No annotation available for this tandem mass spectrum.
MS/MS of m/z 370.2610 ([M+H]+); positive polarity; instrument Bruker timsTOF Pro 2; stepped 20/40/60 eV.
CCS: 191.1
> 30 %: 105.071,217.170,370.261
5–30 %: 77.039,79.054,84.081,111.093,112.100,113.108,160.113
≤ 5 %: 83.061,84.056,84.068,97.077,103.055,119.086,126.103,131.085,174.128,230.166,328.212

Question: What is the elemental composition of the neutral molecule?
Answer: C21H31N5O
Question: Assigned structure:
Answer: c1ccc(CN2CCN(C(C)C(=O)Nc3ccnn3C(C)C)CC2)cc1C
Question: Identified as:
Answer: 2-{4-[(3-methylphenyl)methyl]piperazin-1-yl}-N-[1-(propan-2-yl)-1H-pyrazol-5-yl]propanamide
